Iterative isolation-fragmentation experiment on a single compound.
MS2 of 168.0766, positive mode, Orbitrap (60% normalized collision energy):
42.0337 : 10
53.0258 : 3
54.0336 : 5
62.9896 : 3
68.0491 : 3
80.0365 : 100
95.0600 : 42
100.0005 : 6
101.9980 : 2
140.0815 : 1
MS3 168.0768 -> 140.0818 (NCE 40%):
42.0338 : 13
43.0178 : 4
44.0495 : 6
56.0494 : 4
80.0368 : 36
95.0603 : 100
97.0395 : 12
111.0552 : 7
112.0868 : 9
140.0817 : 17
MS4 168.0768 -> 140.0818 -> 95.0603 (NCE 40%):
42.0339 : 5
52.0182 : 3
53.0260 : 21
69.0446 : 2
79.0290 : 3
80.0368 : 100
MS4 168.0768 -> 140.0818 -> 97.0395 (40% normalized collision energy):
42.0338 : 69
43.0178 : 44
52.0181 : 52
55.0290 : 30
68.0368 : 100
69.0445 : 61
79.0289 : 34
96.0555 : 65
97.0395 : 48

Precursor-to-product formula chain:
C7H10N3O2+ -(CO)-> C6H10N3O+ -(CH3NO)-> C5H7N2+
C7H10N3O2+ -(CO)-> C6H10N3O+ -(C2H5N)-> C4H5N2O+
{"adduct": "[M+H]+", "formula": "C7H9N3O2", "smiles": "CN(C)c1cnc(C(=O)O)cn1"}
